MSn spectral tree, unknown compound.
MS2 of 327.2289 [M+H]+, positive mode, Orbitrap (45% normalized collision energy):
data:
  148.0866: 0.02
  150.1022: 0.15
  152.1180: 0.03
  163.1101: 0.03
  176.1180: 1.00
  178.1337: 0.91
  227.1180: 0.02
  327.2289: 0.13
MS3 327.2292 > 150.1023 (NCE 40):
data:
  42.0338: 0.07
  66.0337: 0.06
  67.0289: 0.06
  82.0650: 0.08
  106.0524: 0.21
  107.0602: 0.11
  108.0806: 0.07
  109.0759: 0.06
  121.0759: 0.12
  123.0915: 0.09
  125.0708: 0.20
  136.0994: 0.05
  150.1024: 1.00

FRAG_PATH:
C18H27N6+ -(C10H15N3)-> C8H12N3+
1. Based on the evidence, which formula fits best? C18H26N6
2. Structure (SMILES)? CCc1c(C)nc(C)nc1N1CCN(c2nc(C)cc(C)n2)CC1
3. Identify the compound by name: 4-[4-(4,6-dimethylpyrimidin-2-yl)piperazin-1-yl]-5-ethyl-2,6-dimethylpyrimidine
